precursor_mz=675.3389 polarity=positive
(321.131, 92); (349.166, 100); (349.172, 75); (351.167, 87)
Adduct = [2M+Na]+
Formula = C18H22N4O2
Smiles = Cn1c(CNC(=O)Cc2ccc3c(c2)CCO3)nnc1C1CCC1
Instrument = Bruker timsTOF Pro 2
Collision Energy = 60 eV
Ccs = 262.8
